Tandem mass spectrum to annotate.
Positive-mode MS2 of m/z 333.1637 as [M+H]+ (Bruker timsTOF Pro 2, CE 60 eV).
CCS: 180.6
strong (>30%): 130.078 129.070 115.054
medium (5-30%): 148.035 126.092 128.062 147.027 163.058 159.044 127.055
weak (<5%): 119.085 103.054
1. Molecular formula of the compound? C18H24N2O2S
2. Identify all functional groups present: amide, lactam, thioether, benzene ring
3. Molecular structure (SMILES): CCC(C(=O)NC1CCSc2ccc(C)cc21)N1CCCC1=O
4. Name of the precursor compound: N-(6-methyl-3,4-dihydro-2H-1-benzothiopyran-4-yl)-2-(2-oxopyrrolidin-1-yl)butanamide
